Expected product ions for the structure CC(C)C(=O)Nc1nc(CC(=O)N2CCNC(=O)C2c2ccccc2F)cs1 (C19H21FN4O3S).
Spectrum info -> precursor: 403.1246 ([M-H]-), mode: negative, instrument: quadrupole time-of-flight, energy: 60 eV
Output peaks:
111.057	999	C5H7N2O-
137.989	108	C5H2N2OS-
138.997	26	C5H3N2OS-
181.031	70
209.038	60	C9H9N2O2S-
